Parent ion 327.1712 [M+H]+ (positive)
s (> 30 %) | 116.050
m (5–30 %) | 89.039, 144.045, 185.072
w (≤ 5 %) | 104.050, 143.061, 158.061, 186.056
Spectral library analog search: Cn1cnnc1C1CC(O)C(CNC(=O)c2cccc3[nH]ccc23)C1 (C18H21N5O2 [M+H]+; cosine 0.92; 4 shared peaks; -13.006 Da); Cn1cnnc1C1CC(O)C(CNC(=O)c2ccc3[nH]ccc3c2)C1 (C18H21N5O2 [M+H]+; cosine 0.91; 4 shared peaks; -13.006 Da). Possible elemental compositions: C12H22N8OS (+0.6 ppm), C19H22N2O3 (+2.7 ppm), C15H28ClFO4 (-6.4 ppm), C14H22F4N2O2 (+6.7 ppm); 40 CHNOPSFCl formulas within 10 ppm. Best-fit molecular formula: C19H22N2O3. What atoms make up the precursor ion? C19H23N2O3+. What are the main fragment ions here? 186.056 C11H8NO2+, 185.072 C11H9N2O+, 158.061 C10H8NO+, 144.045 C9H6NO+, 143.061 C9H7N2+, 116.050 C8H6N+, 104.050 C7H6N+. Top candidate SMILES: Cc1oc(-c2ccccc2)nc1C(=O)N1CCOC2CCCCC21. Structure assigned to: 4-(5-methyl-2-phenyl-1,3-oxazole-4-carbonyl)-octahydro-2H-1,4-benzoxazine. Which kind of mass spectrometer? Bruker timsTOF Pro 2. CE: 60 eV. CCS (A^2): 178.8.
